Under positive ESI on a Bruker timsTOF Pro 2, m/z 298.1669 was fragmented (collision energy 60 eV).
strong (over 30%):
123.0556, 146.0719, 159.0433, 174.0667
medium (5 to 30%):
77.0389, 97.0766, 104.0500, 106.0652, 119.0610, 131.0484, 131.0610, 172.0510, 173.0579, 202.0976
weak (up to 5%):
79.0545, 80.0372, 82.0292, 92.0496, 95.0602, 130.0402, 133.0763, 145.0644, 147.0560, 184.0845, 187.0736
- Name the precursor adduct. [M+H]+
- Mass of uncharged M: 297.1590
- PRECURSOR_FORMULA: C16H20N5O+
- Major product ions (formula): 174.0667 C9H8N3O+; 146.0719 C8H8N3+; 123.0556 C6H7N2O+
- m/z 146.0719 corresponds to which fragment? C8H8N3+
- Going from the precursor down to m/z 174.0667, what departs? C7H12N2
- Diagnostic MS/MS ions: 77.0389 = phenyl
- What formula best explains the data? C16H19N5O
- double_bond_equivalents: 10
- Detected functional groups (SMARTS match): amide; benzene ring; imidazole; pyrazole
- Connectivity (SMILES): CCn1c(NC(=O)c2cc(C)nn2C)nc2cc(C)ccc21
